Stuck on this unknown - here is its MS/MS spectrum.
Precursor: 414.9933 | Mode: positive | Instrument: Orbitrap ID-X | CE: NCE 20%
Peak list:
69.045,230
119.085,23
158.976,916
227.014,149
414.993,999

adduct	[M+H]+
formula	C18H14Cl4N2O
smiles	Clc1ccc(C(Cn2ccnc2)OCc2c(Cl)cccc2Cl)c(Cl)c1
name	Isoconazole
